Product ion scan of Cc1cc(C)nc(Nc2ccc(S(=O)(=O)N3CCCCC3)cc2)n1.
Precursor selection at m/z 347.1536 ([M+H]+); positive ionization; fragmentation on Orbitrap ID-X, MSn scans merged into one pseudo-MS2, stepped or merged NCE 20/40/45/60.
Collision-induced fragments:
#peak_mz, I %, ion
198.1025, 100, C12H12N3+
347.1534, 43, C17H23N4O2S+
199.1103, 29, C12H13N3+
214.0974, 11, 
183.0791, 10, C11H9N3+
182.0712, 9, C11H8N3+
197.0949, 8, 
215.1052, 6, 
